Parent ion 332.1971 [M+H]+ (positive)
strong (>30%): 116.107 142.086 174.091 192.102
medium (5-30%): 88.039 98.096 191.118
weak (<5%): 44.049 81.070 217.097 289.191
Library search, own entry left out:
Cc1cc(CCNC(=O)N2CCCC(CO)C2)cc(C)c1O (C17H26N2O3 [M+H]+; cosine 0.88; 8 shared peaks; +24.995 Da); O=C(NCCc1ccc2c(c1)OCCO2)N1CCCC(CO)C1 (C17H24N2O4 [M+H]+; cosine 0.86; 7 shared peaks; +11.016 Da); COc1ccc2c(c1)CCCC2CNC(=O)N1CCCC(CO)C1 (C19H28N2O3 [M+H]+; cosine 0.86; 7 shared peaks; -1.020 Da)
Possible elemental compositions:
C18H25N3O3 (+0.7 ppm), C16H27F2N3S (+1.4 ppm), C13H25F4N3O2 (+4.6 ppm); 14 CHNOPSFCl formulas within 5 ppm
Which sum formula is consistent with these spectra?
C18H25N3O3
Determine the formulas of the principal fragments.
191.118 C11H15N2O+; 174.091 C11H12NO+; 142.086 C7H12NO2+; 116.107 C6H14NO+; 98.096 C6H12N+
What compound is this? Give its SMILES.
O=C(NCc1cccc(N2CCCC2=O)c1)N1CCCC(CO)C1
Instrument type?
Orbitrap ID-X
Collision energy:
30% (normalized)
